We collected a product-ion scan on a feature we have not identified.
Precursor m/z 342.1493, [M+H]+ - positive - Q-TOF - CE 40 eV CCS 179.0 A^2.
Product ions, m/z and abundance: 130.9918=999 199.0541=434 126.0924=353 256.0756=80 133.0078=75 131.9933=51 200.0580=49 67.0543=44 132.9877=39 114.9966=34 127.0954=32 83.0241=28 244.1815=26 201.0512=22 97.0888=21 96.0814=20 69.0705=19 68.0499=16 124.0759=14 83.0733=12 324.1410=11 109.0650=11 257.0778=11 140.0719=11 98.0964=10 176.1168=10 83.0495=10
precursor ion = C15H24N3O4S+
formula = C15H23N3O4S
groups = carboxylic acid; sulfonamide; piperidine; pyrazole
smiles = O=C(O)CC1CCCN(S(=O)(=O)c2cnn(C3CCCC3)c2)C1
